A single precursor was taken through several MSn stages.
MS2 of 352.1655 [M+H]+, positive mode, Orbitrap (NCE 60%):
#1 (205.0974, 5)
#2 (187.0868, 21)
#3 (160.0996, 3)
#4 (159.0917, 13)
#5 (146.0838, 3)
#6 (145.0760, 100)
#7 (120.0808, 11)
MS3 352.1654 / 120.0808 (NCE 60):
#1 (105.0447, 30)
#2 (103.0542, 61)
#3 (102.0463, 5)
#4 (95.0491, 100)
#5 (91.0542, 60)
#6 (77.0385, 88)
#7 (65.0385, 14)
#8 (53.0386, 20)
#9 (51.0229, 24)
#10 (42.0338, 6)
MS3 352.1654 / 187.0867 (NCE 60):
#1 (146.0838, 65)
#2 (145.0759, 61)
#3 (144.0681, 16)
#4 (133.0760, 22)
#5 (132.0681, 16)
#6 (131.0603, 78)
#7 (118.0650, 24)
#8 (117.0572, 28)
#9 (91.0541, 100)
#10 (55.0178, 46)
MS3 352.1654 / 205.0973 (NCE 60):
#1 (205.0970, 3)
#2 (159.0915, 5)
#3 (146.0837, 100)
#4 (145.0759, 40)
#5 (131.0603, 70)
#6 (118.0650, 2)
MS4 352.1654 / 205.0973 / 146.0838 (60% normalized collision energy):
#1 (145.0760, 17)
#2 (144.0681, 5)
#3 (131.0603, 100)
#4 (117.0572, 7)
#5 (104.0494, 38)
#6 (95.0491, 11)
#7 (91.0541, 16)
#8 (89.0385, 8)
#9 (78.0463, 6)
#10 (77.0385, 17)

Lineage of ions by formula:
C20H22N3O3+, minus C12H12N2O3 gives C8H10N+
C20H22N3O3+, minus C9H11NO2 gives C11H11N2O+
Elemental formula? C20H21N3O3. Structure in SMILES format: c1cc2c(cc1CCC(=O)NC(Cc1ccccc1)C(=O)O)ncn2C.
